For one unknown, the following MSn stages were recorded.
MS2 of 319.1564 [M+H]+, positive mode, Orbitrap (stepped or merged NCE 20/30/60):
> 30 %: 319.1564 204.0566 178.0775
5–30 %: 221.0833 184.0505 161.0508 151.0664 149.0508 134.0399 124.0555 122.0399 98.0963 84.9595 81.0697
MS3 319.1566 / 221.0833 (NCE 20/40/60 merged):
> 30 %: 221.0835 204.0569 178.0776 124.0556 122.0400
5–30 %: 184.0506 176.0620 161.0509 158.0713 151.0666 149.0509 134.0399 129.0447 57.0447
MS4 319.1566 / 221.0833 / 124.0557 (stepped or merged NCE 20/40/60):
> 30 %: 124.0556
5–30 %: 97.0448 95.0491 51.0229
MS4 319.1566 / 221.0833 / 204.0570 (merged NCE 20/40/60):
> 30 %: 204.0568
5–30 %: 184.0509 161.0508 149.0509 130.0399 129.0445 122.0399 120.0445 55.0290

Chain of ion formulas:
C16H20FN4O2+, minus C6H10O gives C10H10FN4O+, minus H3N gives C10H7FN3O+
{"formula": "C16H19FN4O2", "smiles": "O=C(Nc1cnn(-c2ccccc2F)c1)NC1CCC(O)CC1"}
